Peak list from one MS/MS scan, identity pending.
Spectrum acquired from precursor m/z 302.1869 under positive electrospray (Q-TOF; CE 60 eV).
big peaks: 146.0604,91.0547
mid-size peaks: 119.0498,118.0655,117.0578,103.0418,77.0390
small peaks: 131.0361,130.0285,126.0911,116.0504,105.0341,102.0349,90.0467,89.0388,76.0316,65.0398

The [M+H]+ assignment implies a neutral mass of 302.1869 - 1.0073 = 301.1796 Da.
Got 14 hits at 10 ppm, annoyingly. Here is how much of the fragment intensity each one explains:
C17H23N3O2 +2.0 ppm, 100%
C12H24ClN7 +4.8 ppm, 82%
C10H20FN9O +7.1 ppm, 81%
Consensus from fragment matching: C17H23N3O2 (+2.0 ppm error, RDBE 8).
Interpretation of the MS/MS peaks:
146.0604 C9H8NO+, loss of C8H16N2O
119.0498 C8H7O+, loss of C9H17N3O
118.0655 C8H8N+, loss of C9H16N2O2
117.0578 C8H7N+, loss of C9H17N2O2
103.0418 C7H5N+, loss of C10H19N2O2
91.0547 C7H7+, loss of C10H17N3O2; benzyl/tropylium
77.0390 C6H5+, loss of C11H19N3O2; phenyl
65.0398 C5H5+, loss of C12H19N3O2
Which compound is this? 5-({[(4-cyclopropylmorpholin-2-yl)methyl]amino}methyl)-2-methoxybenzonitrile, C17H23N3O2, SMILES O1CCN(C2CC2)CC1CNCc1ccc(OC)c(C#N)c1.
